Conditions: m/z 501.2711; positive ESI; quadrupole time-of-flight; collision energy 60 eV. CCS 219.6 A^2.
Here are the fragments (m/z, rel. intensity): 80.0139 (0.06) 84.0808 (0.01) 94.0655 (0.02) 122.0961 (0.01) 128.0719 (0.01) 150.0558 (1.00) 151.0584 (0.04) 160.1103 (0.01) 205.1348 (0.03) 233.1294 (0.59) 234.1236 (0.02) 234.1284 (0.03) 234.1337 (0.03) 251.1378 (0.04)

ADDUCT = [2M+H]+
NEUTRAL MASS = 250.1317
PRECURSOR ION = C26H37N4O6+
FRAGMENTS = 251.1378 C13H19N2O3+, 233.1294 C13H17N2O2+, 150.0558 C8H8NO2+, 80.0139 C4H2NO+
FORMULA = C13H18N2O3
RDBE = 6
SMILES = OC1(C)CCN(C(=O)c2onc3c2CCCC3)C1
